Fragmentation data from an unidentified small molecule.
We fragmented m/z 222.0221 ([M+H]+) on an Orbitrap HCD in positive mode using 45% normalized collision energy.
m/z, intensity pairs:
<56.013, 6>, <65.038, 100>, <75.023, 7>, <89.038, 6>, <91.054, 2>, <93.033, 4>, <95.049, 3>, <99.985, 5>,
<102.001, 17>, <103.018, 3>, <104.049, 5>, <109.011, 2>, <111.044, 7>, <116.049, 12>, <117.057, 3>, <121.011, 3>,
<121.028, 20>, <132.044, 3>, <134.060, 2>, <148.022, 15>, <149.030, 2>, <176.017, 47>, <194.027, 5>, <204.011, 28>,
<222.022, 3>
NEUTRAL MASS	221.0147
NEUTRAL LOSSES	H2O (water) to 204.011, CH2O2 (formic acid (or H2O + CO)) to 176.017
FORMULA	C10H7NO3S
RDBE	8
SMILES	O=C(O)c1cccc(Oc2nccs2)c1
